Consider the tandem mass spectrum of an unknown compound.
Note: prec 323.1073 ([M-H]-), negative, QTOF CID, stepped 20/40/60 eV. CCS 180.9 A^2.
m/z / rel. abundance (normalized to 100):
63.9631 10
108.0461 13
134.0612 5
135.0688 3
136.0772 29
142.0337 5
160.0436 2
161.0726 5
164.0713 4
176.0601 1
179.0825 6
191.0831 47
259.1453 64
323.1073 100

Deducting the [M-H]- adduct from the precursor gives 323.1073 + 1.0073 = 324.1146 Da.
Formula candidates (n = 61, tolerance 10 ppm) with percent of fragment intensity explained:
C15H20N2O4S +0.6 ppm, 100%
C12H21FN2O5S -2.9 ppm, 73%
C9H21N6O3PS +3.8 ppm, 100%
Coverage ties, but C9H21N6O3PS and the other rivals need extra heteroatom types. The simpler C15H20N2O4S is right (+0.6 ppm; RDBE 7).
Fragment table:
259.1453 C15H19N2O2-, loss of sulfur dioxide (O2S)
191.0831 C10H11N2O2-, loss of C5H8O2S
179.0825 C9H11N2O2-, loss of C6H8O2S
161.0726 C9H9N2O-, loss of C6H10O3S
142.0337 C6H8NOS-, loss of C9H11NO3
136.0772 C8H10NO-, loss of C7H9NO3S
134.0612 C8H8NO-, loss of C7H11NO3S
108.0461 C6H6NO-, loss of C9H13NO3S
63.9631 O2S-, loss of C15H19N2O2
It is 3-[1-(6-ethyl-2-hydroxy-5-methylpyridine-3-carbonyl)azetidin-3-yl]-1lambda6-thietane-1,1-dione, C15H20N2O4S; SMILES string CCc1nc(O)c(C(=O)N2CC(C3CS(=O)(=O)C3)C2)cc1C.
